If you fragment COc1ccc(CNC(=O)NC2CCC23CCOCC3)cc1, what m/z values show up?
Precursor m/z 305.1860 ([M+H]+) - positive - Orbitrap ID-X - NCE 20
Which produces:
Abundant (over 30%): 121.0643 [C8H9O+]; 142.1222 [C8H16NO+]
Less abundant (5 to 30%): 125.0956 [C8H13O+]; 81.0695 [C6H9+]
Low abundance (up to 5%): 305.1848 [C17H25N2O3+]; 79.0538 [C6H7+]; 107.0851 [C8H11+]
